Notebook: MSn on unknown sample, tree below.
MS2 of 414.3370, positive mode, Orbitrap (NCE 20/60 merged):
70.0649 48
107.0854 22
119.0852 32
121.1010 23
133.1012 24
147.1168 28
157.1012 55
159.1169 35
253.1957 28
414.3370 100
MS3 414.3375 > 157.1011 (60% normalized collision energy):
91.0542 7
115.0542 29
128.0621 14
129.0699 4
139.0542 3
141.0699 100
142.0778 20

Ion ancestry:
C27H44NO2+ -(C15H31NO2)-> C12H13+
- What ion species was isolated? [M+H]+
- Candidate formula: C27H43NO2
- Name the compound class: Steroidal alkaloids
- Name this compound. solasodine
- Structure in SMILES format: CC1CCC2(NC1)OC1CC3C4CC=C5CC(O)CCC5(C)C4CCC3(C)C1C2C
- Commonly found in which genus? Solanum
